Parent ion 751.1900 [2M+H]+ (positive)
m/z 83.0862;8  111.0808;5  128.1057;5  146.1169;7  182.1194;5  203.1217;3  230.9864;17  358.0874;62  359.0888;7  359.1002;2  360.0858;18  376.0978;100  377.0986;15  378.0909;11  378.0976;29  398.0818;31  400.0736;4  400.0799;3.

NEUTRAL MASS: 375.0907
FORMULA: C16H22ClNO5S
SMILES: O=C(CCS(=O)(=O)c1cccc(Cl)c1)NCC1(CO)CCOCC1
INSTRUMENT: Bruker timsTOF Pro 2
COLLISION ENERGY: 40 eV
CCS: 263.0
